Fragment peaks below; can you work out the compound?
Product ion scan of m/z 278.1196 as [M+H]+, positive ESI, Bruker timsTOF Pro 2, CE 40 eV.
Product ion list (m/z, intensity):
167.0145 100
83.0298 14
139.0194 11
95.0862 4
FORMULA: C15H16FNO3
GROUPS: carboxylic acid, amide, benzene ring, aryl fluoride
SMILES: C1CC1(CNC(=O)c1ccc(C(=O)O)cc1F)C1CC1
